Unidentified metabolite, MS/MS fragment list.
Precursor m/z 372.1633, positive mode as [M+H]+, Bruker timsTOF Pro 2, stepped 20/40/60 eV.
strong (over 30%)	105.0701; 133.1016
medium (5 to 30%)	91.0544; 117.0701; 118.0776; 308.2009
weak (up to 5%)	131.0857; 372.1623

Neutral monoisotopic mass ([M+H]+): 372.1633 - 1.0073 = 371.1560 Da
Formula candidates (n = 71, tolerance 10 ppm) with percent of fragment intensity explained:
C21H25NO3S +1.4 ppm, 100%
C18H26FNO4S -1.7 ppm, 100%
C15H26N5O2PS +4.2 ppm, 100%
Result: C21H25NO3S (+1.4 ppm, RDBE 10). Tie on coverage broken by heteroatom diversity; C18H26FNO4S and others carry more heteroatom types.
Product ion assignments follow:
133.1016 C10H13+, loss of C11H13NO3S
118.0776 C9H10+, loss of C12H16NO3S
117.0701 C9H9+, loss of C12H17NO3S
105.0701 C8H9+, loss of C13H17NO3S
91.0544 C7H7+, loss of C14H19NO3S; benzyl/tropylium
Fragment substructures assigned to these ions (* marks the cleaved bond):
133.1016 *Cc1ccc(C(C)C)cc1
118.0776 *c1ccc(C(C)C)cc1
117.0701 *c1ccc(C(C)C)cc1
It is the C21H25NO3S compound drawn as CC(C)c1ccc(CS(=O)(=O)CC(=O)N2CCc3ccccc3C2)cc1.
